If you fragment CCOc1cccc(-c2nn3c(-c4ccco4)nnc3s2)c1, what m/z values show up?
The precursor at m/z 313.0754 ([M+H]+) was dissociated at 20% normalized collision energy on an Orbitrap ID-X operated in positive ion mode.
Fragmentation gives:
strong (above 30% of base peak): 313.0755 [C15H13N4O2S+]. medium (5-30%): 285.0444 [C13H9N4O2S+]. weak (below 5%): 161.0709.
